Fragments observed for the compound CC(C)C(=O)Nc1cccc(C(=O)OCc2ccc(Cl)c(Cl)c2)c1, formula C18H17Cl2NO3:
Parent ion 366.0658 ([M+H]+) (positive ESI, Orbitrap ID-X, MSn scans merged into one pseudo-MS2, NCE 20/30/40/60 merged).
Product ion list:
<5%:
63.023 96.984 132.960 348.056 [C18H16Cl2NO2+] 366.067 [C18H18Cl2NO3+]
5-30%:
72.984 98.999 122.999 [C7H4Cl+] 124.007 [C7H5Cl+] 278.015
>30%:
89.038 [C7H5+] 158.976 [C7H5Cl2+]
